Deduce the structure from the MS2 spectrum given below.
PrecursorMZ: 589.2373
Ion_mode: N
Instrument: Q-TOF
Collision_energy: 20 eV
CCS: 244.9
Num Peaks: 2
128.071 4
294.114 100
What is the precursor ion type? [2M-H]-. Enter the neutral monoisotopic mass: 295.1220. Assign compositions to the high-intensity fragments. 294.114 C15H17FNO4-, 128.071 C6H10NO2-. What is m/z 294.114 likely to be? C15H17FNO4-. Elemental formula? C15H18FNO4. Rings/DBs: 7. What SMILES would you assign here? COc1ccc(CC(=O)N2CCCC(C(=O)O)C2)cc1F. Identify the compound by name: 1-[2-(3-fluoro-4-methoxyphenyl)acetyl]piperidine-3-carboxylic acid.
